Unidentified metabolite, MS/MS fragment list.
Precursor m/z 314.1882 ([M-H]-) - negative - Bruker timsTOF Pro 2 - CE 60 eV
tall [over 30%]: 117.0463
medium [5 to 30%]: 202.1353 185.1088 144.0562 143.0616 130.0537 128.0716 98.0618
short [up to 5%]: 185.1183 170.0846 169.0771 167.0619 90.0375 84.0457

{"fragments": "143.0616 C9H7N2-; 117.0463 C7H5N2-; 98.0618 C5H8NO-", "formula": "C18H25N3O2", "groups": "amide, benzene ring, imidazole", "smiles": "CC(C)CC(NC(=O)C1COC(C)C1)c1nc2ccccc2[nH]1"}
